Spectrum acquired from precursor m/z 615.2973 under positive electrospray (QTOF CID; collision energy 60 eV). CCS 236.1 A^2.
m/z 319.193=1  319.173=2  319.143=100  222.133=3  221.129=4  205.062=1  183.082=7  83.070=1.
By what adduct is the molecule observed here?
[2M+Na]+
So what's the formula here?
C15H21FN2O3
Interpreted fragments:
319.143 C15H21FN2NaO3+; 221.129 C12H17N2O2+; 183.082 C10H12FO2+
Double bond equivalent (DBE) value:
6
Structure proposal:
COc1cc(C(C)NC(=O)NCC(=C)C)c(F)cc1OC
Proper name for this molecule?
1-[1-(2-fluoro-4,5-dimethoxyphenyl)ethyl]-3-(2-methylprop-2-en-1-yl)urea
